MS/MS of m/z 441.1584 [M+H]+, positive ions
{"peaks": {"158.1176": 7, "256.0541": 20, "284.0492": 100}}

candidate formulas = C22H24N4O4S (-1.6 ppm), C23H25N2O5P (+2.3 ppm), C19H31ClFO6P (-4.4 ppm), C20H31Cl2FO5 (-4.8 ppm); 125 CHNOPSFCl formulas within 5 ppm
formula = C22H24N4O4S
fragments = 256.0541 C13H10N3OS+; 158.1176 C8H16NO2+
groups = ester, amide, benzene ring, piperidine, thiazole
smiles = C1CC(C(=O)OCC)CCN1C(=O)Cn1nc(C)c2sc(-c3ccccc3)nc2c1=O
name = ETHYL 1-(2-{7-METHYL-4-OXO-2-PHENYL-4H,5H-[1,3]THIAZOLO[4,5-D]PYRIDAZIN-5-YL}ACETYL)PIPERIDINE-4-CARBOXYLATE
instrument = Orbitrap ID-X
collision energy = 20% (normalized)
